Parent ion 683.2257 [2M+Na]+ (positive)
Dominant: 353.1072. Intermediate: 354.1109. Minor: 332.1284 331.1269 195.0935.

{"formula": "C18H16F2N2O2", "fragments": "353.1072 C18H16F2N2NaO2+", "smiles": "C1CC(NC(=O)Cc2ccccc2F)C(=O)N1c1ccccc1F", "name": "2-(2-fluorophenyl)-N-[1-(2-fluorophenyl)-2-oxopyrrolidin-3-yl]acetamide", "instrument": "Bruker timsTOF Pro 2", "collision_energy": "40 eV", "ccs": "248.7"}
